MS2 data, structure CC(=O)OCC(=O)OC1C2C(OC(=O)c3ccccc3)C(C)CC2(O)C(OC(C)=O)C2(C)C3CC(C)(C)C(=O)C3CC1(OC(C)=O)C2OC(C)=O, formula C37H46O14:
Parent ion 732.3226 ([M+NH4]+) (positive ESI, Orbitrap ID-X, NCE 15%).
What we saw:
267.1743		227
277.1603		171
295.1695		999
313.1797		270
337.1799		139
355.1906		915
397.2011		104
533.2372		141
655.2748		836
